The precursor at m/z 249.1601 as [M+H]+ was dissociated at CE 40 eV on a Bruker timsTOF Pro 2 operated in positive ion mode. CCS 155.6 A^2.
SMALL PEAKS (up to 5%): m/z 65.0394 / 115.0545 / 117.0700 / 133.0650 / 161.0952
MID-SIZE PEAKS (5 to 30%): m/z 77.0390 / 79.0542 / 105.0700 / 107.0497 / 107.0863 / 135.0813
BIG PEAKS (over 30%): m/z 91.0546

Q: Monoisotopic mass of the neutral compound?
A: 248.1525
Q: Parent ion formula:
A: C14H21N2O2+
Q: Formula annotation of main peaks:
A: 135.0813 C9H11O+, 115.0545 C9H7+, 107.0863 C8H11+, 107.0497 C7H7O+, 105.0700 C8H9+, 91.0546 C7H7+, 79.0542 C6H7+, 77.0390 C6H5+
Q: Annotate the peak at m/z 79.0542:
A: C6H7+
Q: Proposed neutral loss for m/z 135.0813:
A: C5H10N2O
Q: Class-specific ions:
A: 91.0546 = benzyl/tropylium; 77.0390 = phenyl
Q: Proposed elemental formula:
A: C14H20N2O2
Q: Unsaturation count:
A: 6
Q: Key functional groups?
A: urea, benzene ring
Q: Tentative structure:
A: C=C(C)CNC(=O)NCc1ccccc1OCC
